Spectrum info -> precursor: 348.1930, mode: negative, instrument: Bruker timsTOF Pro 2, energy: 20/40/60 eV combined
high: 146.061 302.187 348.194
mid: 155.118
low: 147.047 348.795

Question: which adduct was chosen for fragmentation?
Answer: [M+HCOO]-
Question: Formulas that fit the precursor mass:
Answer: C17H25N3O2 (+0.4 ppm), C14H26FN3O3 (-3.4 ppm), C10H22FN9O (+5.5 ppm), C13H21N9 (+9.3 ppm); 10 CHNOPSFCl formulas within 10 ppm
Question: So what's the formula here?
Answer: C17H25N3O2
Question: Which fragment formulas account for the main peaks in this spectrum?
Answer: 302.187 C17H24N3O2-; 155.118 C8H15N2O-; 146.061 C9H8NO-
Question: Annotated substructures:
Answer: amide; urea; benzene ring
Question: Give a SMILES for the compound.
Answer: NC(=O)c1cccc(CCNC(=O)NCCC2CCCC2)c1
